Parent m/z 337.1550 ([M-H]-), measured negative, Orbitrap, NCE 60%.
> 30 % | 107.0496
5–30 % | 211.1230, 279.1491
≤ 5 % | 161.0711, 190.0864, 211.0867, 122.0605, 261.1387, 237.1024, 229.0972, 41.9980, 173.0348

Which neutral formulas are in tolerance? C15H23ClN6O (+0.3 ppm), C20H22N2O3 (-2.3 ppm), C12H24ClFN6O2 (-3.1 ppm), C18H21F3N2O (+5.0 ppm); 23 CHNOPSFCl formulas within 5 ppm. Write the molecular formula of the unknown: C20H22N2O3. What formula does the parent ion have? C20H21N2O3-. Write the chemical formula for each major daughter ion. 279.1491 C18H19N2O-, 211.1230 C14H15N2-, 161.0711 C9H9N2O-, 107.0496 C7H7O-. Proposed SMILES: Cc1ccc(NC(=O)COc2ccccc2C)cc1NC(=O)C1CC1. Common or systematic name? N-(2-methyl-5-{[(2-methylphenoxy)acetyl]amino}phenyl)cyclopropanecarboxamide.
